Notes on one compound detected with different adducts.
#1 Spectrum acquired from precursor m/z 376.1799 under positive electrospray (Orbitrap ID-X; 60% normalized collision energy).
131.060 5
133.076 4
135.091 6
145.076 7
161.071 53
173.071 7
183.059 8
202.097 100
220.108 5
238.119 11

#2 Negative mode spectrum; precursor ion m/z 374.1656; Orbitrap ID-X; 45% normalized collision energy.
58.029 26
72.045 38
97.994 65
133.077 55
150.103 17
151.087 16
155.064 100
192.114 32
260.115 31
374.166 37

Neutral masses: 375.1726 from 376.1799 as [M+H]+; 375.1729 from 374.1656 as [M-H]-.
Elemental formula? C18H25N5O2S. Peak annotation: from the [M-H]- precursor, 192.114 C10H14N3O-, 155.064 C7H11N2S-, 133.077 C8H9N2-, 97.994 C3H2N2S-, 72.045 C3H6NO-. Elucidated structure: CC(=O)NCC1CCn2ncc(C(=O)Nc3ncc(C(C)(C)C)s3)c2C1.
